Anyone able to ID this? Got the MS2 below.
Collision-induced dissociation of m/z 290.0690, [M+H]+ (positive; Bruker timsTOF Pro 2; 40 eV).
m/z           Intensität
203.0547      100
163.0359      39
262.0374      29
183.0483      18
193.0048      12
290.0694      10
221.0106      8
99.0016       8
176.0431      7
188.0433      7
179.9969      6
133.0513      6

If [M+H]+ is correct, the neutral compound is 290.0690 - 1.0073 = 289.0617 Da.
Of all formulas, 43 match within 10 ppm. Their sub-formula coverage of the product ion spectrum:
C10H10F3N5S +2.8 ppm, 100%
C7H9ClFN9O +5.1 ppm, 87%
C7H17ClFN5S2 +6.7 ppm, 92%
C10H10F3N5S explains m/z 179.9969 as C5H3F3N2S+, a fragment for which C7H17ClFN5S2 has no subformula.
best_formula=C10H10F3N5S ppm_error=+2.8 rdbe=7
Top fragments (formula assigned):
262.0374 C8H7F3N5S+, loss of ethylene (C2H4)
179.9969 C5H3F3N2S+, loss of C5H8N3
99.0016 C3H3N2S+, loss of C7H8F3N3
Fragment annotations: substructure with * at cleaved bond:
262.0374 *n1c(C)nnc1Sc1nccc(C(F)(F)F)n1
179.9969 *Sc1nccc(C(F)(F)F)n1
Record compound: 2-[(4-ethyl-5-methyl-4H-1,2,4-triazol-3-yl)sulfanyl]-4-(trifluoromethyl)pyrimidine [C10H10F3N5S] n1c(C(F)(F)F)ccnc1Sc1nnc(C)n1CC
